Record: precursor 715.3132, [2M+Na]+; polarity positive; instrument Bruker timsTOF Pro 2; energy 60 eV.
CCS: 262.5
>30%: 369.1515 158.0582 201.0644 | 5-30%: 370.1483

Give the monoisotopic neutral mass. 346.1617. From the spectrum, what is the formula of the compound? C15H21F3N4O2. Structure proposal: Cc1cc(C)c(CNC(=O)N2CCN(CC(F)(F)F)CC2)c(=O)[nH]1.
